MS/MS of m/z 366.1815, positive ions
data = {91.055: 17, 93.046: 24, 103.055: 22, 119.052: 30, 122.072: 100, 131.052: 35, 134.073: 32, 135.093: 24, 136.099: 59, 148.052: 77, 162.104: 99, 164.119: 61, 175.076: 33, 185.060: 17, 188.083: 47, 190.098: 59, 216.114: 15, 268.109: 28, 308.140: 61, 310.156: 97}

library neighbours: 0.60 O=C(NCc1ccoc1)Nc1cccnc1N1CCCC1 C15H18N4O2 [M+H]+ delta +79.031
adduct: [M+H]+
neutral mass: 365.1739
formula: C21H23N3O3
fragments: 310.156 C18H20N3O2+; 308.140 C18H18N3O2+; 190.098 C10H12N3O+; 188.083 C10H10N3O+; 164.119 C9H14N3+; 162.104 C9H12N3+; 148.052 C7H6N3O+; 122.072 C6H8N3+
smiles: c1cc(N2CCCC2)ncc1NC(=O)C1CC1c1ccc2c(c1)OCCO2
instrument: Bruker timsTOF Pro 2
collision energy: 60 eV
ccs: 204.3
